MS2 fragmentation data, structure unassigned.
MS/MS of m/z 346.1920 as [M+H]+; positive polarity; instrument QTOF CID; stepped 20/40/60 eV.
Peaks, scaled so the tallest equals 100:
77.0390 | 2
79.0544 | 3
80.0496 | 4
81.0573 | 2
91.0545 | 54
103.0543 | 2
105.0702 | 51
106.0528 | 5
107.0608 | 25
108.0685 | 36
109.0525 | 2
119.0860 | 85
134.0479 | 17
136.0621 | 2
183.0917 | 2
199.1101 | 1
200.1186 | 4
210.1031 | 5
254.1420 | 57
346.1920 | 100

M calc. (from [M+H]+): 346.1920 - 1.0073 = 345.1847 Da
36 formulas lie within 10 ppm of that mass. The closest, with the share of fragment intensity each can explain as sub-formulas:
C19H24FN3O2 -1.5 ppm, 99%
C22H23N3O +1.8 ppm, 99%
C12H21F2N9O +2.9 ppm, 99%
C14H27N5O3S +3.7 ppm, 98%
C19H27N3OS -8.0 ppm, 99%
Result: C22H23N3O (+1.8 ppm, RDBE 13). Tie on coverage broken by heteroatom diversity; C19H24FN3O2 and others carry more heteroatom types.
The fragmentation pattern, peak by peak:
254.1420 C16H18N2O+, loss of C6H6N
210.1031 C13H12N3+, loss of C9H12O
134.0479 C7H6N2O+, loss of C15H18N
119.0860 C9H11+, loss of C13H13N3O
108.0685 C6H8N2+, loss of C16H16NO
107.0608 C6H7N2+, loss of C16H17NO
106.0528 C6H6N2+, loss of C16H18NO
105.0702 C8H9+, loss of C14H15N3O
91.0545 C7H7+, loss of C15H17N3O
Give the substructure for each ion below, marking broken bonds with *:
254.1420 *Nc1ccc(NC(=O)C(C)(C)c2ccccc2)cc1
134.0479 *Nc1ccc(NC(*)=O)cc1
119.0860 *C(C)(C)c1ccccc1
108.0685 *NCc1ccccn1
Taken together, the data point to 2-methyl-2-phenyl-N-(4-{[(pyridin-2-yl)methyl]amino}phenyl)propanamide (C22H23N3O; CC(C)(C(=O)Nc1ccc(NCc2ccccn2)cc1)c1ccccc1).
